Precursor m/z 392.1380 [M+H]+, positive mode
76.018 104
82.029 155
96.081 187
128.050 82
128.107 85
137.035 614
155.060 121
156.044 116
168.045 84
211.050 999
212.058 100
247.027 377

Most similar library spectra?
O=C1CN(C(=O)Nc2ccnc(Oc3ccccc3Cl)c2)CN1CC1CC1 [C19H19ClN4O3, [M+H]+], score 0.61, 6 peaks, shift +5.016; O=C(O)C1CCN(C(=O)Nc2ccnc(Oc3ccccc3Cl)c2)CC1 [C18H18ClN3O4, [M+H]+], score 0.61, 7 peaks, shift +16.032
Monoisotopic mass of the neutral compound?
391.1299
Elemental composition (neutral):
C19H22ClN3O4
Fragment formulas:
247.027 C12H8ClN2O2+, 211.050 C12H7N2O2+, 137.035 C6H5N2O2+, 96.081 C6H10N+, 82.029 C4H4NO+
Q: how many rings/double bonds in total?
10
Moieties:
alcohol, methoxy, urea, benzene ring, pyridine, piperidine, aryl chloride
Annotated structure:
COCC1(O)CCN(C(=O)Nc2ccnc(Oc3ccccc3Cl)c2)CC1
MS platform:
Orbitrap ID-X, MSn scans merged into one pseudo-MS2
Energy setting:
stepped or merged NCE 20/30/40/60
